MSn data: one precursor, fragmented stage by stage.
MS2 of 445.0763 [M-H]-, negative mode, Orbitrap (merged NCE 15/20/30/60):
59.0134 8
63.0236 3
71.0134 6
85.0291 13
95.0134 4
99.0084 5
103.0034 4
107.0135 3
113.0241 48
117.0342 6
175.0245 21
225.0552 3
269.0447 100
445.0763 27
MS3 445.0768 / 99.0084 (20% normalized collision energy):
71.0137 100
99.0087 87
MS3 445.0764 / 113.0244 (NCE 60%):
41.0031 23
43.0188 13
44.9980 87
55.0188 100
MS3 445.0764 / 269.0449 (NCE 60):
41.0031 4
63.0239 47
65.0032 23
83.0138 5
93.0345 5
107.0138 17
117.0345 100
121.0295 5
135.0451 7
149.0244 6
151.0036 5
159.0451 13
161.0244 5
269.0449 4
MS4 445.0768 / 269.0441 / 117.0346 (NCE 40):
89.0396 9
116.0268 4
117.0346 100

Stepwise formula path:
C21H17O11-, minus C17H14O8 gives C4H3O3-
C21H17O11-, minus C16H12O8 gives C5H5O3-
C21H17O11-, minus C6H8O6 gives C15H9O5-, minus C7H4O4 gives C8H5O-
1. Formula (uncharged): C21H18O11
2. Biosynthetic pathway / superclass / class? Shikimates and Phenylpropanoids / Flavonoids
3. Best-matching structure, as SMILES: O=C(O)C1OC(Oc2cc(O)c3c(=O)cc(-c4ccc(O)cc4)oc3c2)C(O)C(O)C1O
4. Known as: apigenin-7-O-glucuronide
